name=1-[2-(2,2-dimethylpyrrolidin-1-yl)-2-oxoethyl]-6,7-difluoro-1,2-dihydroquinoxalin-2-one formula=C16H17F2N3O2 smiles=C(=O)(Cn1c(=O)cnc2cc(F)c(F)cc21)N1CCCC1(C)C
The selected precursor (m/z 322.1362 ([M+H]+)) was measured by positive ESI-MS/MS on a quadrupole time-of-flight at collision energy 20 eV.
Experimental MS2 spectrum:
223.0321	100
195.0369	14
167.0421	5
100.1127	38
83.0863	5
CCS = 170.8
